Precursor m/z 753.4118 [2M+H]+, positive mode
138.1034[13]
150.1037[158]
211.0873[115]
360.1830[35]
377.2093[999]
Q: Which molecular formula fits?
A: C21H24N6O
Q: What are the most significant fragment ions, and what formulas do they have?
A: 377.2093 C21H25N6O+, 360.1830 C21H22N5O+, 211.0873 C13H11N2O+, 150.1037 C8H12N3+
Q: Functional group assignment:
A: amide, benzene ring, pyrazole
Q: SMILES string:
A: O=C(NCc1nnc2n1CCCCC2)c1cc(C2CC2)nn1-c1ccccc1
Q: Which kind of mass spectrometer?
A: Bruker timsTOF Pro 2
Q: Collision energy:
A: 60 eV
Q: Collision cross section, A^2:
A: 266.0
